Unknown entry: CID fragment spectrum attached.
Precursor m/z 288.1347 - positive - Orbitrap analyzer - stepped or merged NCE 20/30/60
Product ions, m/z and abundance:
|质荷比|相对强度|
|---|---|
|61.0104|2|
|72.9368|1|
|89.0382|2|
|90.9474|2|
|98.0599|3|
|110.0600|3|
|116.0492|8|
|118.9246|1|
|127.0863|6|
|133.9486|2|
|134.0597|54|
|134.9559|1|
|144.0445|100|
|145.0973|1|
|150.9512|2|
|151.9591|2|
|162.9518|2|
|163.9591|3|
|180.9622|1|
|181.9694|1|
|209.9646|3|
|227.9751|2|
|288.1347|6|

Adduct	[M+H]+
Neutral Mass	287.1270
Precursor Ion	C15H18N3O3+
Fragments	144.0445 C9H6NO+; 127.0863 C6H11N2O+; 116.0492 C8H6N+; 98.0599 C5H8NO+
Formula	C15H17N3O3
Rdbe	9
Groups	amide; alcohol; benzene ring; indole; piperidine
Smiles	NC(=O)C1(O)CCN(C(=O)c2cccc3cc[nH]c23)CC1
